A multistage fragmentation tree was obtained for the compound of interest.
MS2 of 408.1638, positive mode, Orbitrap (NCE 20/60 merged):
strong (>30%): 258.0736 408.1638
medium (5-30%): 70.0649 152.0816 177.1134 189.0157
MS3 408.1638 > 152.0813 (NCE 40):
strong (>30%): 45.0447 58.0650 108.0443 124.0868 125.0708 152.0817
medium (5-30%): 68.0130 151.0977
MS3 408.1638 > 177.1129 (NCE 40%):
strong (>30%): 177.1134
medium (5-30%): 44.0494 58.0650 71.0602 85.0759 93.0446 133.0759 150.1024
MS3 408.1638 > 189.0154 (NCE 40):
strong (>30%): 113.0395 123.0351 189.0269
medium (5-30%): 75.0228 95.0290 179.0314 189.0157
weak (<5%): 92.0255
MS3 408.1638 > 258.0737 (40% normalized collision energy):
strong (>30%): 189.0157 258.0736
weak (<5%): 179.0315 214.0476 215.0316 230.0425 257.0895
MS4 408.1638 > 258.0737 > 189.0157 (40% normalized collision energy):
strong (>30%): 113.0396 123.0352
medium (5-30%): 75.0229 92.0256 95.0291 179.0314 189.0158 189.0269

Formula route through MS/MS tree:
C19H21F3N5O2+ -(C10H8F3NO2)-> C9H13N4+
C19H21F3N5O2+ -(C11H17N5)-> C8H4F3O2+
C19H21F3N5O2+ -(C7H10N4)-> C12H11F3NO2+ -(C4H7N)-> C8H4F3O2+
Q: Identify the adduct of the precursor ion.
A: [M+H]+
Q: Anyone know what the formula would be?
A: C19H20F3N5O2
Q: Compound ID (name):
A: 1-{3-METHYL-2H,3H-IMIDAZO[1,2-C]PYRIMIDIN-7-YL}-4-[3-(TRIFLUOROMETHOXY)BENZOYL]PIPERAZINE
Q: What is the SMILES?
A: CC1CN=C2C=C(N3CCN(C(=O)c4cccc(OC(F)(F)F)c4)CC3)N=CN21
